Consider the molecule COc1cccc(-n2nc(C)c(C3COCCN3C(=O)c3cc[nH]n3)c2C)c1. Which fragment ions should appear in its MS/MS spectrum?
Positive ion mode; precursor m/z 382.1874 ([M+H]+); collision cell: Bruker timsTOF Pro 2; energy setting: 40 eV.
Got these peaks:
mass/charge	Height %	assignment
86.0601	16	C4H8NO+
94.0401	23	C4H4N3+
95.0241	100	C4H3N2O+
138.0666	53	C6H8N3O+
148.0764	7	C9H10NO+
180.0773	27	C8H10N3O2+
203.1188	11	C12H15N2O+
215.1193	2	C13H15N2O+
227.1187	2	C14H15N2O+
229.1330	3	C14H17N2O+
245.1292	60	C14H17N2O2+
288.1707	11	C16H22N3O2+
Collision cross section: 194.4
